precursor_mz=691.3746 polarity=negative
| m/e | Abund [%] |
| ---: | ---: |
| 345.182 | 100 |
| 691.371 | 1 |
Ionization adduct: [2M-H]-. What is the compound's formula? C19H26N2O4. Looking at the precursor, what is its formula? C38H51N4O8-. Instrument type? Bruker timsTOF Pro 2. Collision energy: 20 eV. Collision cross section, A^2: 272.9.
